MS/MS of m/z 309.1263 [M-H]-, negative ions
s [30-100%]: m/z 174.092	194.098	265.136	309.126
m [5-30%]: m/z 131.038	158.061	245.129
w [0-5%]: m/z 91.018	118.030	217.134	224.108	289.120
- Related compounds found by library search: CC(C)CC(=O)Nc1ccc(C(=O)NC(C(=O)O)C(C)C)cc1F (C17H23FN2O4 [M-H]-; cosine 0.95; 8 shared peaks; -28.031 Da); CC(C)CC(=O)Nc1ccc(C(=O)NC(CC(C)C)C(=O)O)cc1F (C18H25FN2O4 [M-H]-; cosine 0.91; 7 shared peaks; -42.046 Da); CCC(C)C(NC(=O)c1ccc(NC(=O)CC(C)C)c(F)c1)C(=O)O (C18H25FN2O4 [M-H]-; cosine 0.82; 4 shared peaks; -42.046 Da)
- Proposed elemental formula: C15H19FN2O4
- Main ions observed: 265.136 C14H18FN2O2-; 194.098 C11H13FNO-; 174.092 C11H12NO-
- What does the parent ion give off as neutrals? CO2 (carbon dioxide) to 265.136
- Double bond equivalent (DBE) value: 7
- Which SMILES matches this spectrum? CC(C)CC(=O)Nc1ccc(C(=O)NC(C)C(=O)O)cc1F
- Chemical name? (2S)-2-{[3-fluoro-4-(3-methylbutanamido)phenyl]formamido}propanoic acid
- MS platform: Bruker timsTOF Pro 2
- Which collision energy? stepped 20/40/60 eV
- Collision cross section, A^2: 186.4
